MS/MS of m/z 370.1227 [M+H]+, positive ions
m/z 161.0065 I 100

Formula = C19H19N3O3S
Groups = amide, benzene ring, morpholine, thiophene
Smiles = CC1OCCN(C(=O)c2ccc3sccc3c2)C1c1nc(C2CC2)no1
Instrument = Bruker timsTOF Pro 2
Collision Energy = 20 eV
Ccs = 189.3
